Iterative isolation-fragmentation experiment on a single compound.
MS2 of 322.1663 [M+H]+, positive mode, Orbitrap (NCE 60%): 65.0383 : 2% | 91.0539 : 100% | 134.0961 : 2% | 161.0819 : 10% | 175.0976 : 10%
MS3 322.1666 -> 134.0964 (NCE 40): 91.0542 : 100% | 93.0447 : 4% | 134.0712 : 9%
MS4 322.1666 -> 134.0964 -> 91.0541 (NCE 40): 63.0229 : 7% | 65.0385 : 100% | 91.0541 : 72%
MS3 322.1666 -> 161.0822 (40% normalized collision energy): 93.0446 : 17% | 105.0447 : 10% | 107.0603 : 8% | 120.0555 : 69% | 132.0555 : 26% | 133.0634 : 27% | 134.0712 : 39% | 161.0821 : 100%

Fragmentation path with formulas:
C18H20N5O+ -(C9H8N4O)-> C9H12N+ -(C2H5N)-> C7H7+
C18H20N5O+ -(C10H11NO)-> C8H9N4+
{"formula": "C18H19N5O", "smiles": "Cn1c(N2CCN(Cc3ccccc3)C(=O)C2)nc2cccnc21"}
